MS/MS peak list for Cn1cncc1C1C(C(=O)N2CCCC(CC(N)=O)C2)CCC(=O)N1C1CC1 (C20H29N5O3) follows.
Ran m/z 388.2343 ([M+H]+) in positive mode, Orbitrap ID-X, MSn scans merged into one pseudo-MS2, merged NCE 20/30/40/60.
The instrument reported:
peak_mz  height  assignment
119.060  8  C7H7N2+
121.076  10  C7H9N2+
126.091  25  C7H12NO+
133.076  18  C8H9N2+
135.055  10  C7H7N2O+
135.092  8  C8H11N2+
143.118  47  C7H15N2O+
147.055  30  C8H7N2O+
161.071  32  C9H9N2O+
163.087  18  C9H11N2O+
165.066  16  C8H9N2O2+
189.066  36  C10H9N2O2+
220.145  9  C12H18N3O+
246.124  100  C13H16N3O2+
331.177  7  C17H23N4O3+
388.234  45  C20H30N5O3+
